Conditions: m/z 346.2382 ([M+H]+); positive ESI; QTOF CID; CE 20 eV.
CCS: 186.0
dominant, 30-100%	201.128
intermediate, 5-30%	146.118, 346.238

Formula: C21H31NO3
Fragments: 201.128 C14H17O+; 146.118 C7H16NO2+
Rdbe: 7
Smiles: OCC(CNC1CCCOc2cc3c(cc21)CCCC3)C1CCOC1
